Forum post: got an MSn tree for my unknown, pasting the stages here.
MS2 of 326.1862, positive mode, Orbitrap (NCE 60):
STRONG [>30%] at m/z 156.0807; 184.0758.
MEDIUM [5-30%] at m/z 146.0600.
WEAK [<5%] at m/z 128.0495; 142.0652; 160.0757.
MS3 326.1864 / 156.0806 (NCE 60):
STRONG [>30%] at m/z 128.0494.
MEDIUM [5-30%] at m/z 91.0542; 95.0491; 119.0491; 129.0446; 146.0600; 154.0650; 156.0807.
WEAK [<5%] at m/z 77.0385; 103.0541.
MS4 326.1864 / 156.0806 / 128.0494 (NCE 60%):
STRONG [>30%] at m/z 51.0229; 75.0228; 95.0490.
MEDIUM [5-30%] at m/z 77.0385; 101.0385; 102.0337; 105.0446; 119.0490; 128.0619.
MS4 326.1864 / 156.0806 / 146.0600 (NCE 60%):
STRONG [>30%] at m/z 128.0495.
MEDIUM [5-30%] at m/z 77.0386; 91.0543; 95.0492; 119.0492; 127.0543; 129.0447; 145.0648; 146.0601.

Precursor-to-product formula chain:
C19H24N3O2+, minus C8H14N2O2 gives C11H10N+, minus C2H4 gives C9H6N+
What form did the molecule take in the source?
[M+H]+
Candidate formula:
C19H23N3O2
In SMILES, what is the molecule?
c1cccc2ccc(CCC(=O)N3CCC(C(=O)NC)CC3)nc12
